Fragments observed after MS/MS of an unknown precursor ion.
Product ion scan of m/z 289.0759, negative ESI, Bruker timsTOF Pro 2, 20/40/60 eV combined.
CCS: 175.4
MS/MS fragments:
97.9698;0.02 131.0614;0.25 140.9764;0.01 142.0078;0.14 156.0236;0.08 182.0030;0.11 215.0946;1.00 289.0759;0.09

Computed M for [M-H]-: 289.0759 + 1.0073 = 290.0832
Of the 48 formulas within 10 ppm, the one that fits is C13H14N4O2S (-2.0 ppm, RDBE 9).
What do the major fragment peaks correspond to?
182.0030 C6H4N3O2S-, loss of C7H9N
156.0236 C5H6N3OS-, loss of C8H7NO
142.0078 C4H4N3OS-, loss of C9H9NO
Here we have 2-[(5-hydroxy-6-methyl-1,2,4-triazin-3-yl)sulfanyl]-N-(3-methylphenyl)acetamide, C13H14N4O2S, whose SMILES is Cc1cccc(NC(=O)CSc2nnc(C)c(O)n2)c1.
